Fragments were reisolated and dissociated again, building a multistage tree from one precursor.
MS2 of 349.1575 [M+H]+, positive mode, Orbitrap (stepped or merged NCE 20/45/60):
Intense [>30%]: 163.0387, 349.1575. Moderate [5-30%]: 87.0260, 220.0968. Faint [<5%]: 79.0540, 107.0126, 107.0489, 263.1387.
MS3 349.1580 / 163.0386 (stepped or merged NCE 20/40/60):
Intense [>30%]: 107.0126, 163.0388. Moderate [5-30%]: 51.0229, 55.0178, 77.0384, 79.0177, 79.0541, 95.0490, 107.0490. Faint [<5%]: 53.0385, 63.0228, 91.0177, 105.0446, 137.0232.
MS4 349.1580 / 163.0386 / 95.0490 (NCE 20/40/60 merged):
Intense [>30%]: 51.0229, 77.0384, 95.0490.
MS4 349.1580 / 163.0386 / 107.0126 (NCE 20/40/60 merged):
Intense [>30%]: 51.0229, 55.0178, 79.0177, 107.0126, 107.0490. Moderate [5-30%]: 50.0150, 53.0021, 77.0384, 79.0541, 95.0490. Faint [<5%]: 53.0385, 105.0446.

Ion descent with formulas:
C18H25N2O3S+, minus C9H18N2S gives C9H7O3+, minus C3O2 gives C6H7O+
C18H25N2O3S+, minus C9H18N2S gives C9H7O3+, minus C3H4O gives C6H3O2+
formula	C18H24N2O3S
smiles	O=C(c1cccc2c1OCCO2)N1CCCN(C2CCSC2)CC1
